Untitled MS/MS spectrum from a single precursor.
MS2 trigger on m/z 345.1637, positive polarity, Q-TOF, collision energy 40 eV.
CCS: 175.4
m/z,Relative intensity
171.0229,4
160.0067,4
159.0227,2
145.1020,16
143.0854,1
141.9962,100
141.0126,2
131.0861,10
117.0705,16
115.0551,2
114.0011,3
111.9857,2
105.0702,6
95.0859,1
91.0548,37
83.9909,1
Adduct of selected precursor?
[M+H]+
Determine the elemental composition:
C19H24N2O2S
Structure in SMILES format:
CCC1(CCc2ccccc2)CCCN1C(=O)c1csc(CO)n1
